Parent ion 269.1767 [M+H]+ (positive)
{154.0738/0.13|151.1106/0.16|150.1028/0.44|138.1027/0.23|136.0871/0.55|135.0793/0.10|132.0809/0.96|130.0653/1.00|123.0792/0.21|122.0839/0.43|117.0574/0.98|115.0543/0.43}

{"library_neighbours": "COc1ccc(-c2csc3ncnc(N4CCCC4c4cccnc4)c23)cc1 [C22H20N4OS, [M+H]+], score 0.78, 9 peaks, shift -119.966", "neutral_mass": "268.1688", "candidate_formulas": "C13H21FN4O (-1.9 ppm), C16H20N4 (+2.3 ppm), C12H25FO5 (+3.1 ppm), C15H25ClN2 (-4.5 ppm), C8H24N6O2S (+4.8 ppm)", "formula": "C16H20N4", "fragments": "150.1028 C8H12N3+, 136.0871 C7H10N3+, 132.0809 C9H10N+, 130.0653 C9H8N+, 117.0574 C8H7N+", "groups": "pyridine, pyrrolidine, pyrimidine", "smiles": "CC(C)c1cc(N2CCCC2c2cccnc2)ncn1", "instrument": "Orbitrap ID-X", "collision_energy": "NCE 60"}
